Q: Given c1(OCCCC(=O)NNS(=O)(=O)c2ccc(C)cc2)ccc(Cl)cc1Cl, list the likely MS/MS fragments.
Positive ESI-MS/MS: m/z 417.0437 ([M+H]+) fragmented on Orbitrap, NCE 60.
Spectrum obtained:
41.038 4%; 53.002 7%; 57.045 3%; 58.052 2%; 69.033 100%; 79.021 10%; 91.054 6%; 93.069 2%; 99.055 9%; 100.063 14%; 109.065 2%; 139.021 8%; 174.971 9%; 188.987 6%
